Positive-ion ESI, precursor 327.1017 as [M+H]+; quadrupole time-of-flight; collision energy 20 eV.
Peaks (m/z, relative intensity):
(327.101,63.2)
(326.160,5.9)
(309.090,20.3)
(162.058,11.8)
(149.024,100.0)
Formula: C14H18N2O5S
Smiles: O=S(C)(=O)N1CCC(CNC(=O)c2ccc(C(=O)O)cc2)C1
